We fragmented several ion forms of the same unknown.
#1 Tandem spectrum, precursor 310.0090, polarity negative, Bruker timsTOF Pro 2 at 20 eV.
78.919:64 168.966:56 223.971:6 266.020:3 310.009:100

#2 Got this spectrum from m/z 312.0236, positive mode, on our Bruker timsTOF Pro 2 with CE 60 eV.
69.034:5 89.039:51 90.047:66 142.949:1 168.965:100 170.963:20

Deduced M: 311.0163 from 310.0090 as [M-H]-; 311.0163 from 312.0236 as [M+H]+.
{"formula": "C13H14BrNO3", "fragments": "from the [M-H]- precursor, 223.971 C9H7BrNO-; 168.966 C7H6Br-; 78.919 Br-", "smiles": "O=C(O)CN(Cc1cccc(Br)c1)C(=O)C1CC1"}
